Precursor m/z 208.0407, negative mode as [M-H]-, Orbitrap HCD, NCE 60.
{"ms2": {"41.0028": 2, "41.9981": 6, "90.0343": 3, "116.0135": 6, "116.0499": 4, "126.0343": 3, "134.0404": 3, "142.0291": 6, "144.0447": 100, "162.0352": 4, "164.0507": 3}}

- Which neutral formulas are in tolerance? C6H7N7S (-1.9 ppm), C7H13Cl2N3 (-3.2 ppm), C10H8FNO3 (-4.0 ppm), C5H11N3O4S (+4.5 ppm); 7 CHNOPSFCl formulas within 5 ppm
- Formula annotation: C10H8FNO3
- Assigned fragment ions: 144.0447 C9H6NO-, 142.0291 C9H4NO-, 116.0499 C8H6N-, 116.0135 C7H2NO-, 41.9981 CNO-
- Which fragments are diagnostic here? 41.9981 = cyanate
- SMILES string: O=C1CCc2cc(C(=O)O)c(F)cc2N1
